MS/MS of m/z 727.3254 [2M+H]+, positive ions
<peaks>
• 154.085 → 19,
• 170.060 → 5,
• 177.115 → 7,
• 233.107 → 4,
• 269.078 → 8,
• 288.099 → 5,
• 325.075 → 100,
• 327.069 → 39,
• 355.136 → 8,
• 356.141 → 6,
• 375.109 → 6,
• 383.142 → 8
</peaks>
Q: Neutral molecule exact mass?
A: 363.1583
Q: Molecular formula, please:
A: C21H21N3O3
Q: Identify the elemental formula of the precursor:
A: C42H43N6O6+
Q: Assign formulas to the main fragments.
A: 233.107 C16H13N2+, 154.085 C8H12NO2+
Q: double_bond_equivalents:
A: 13
Q: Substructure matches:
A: amide; benzene ring; piperidine
Q: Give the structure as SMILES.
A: c1(-c2nc3ccccc3o2)ccc(NC(=O)C2CCCN(C(C)=O)C2)cc1
Q: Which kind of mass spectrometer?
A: Bruker timsTOF Pro 2
Q: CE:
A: 60 eV
Q: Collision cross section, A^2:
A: 259.6
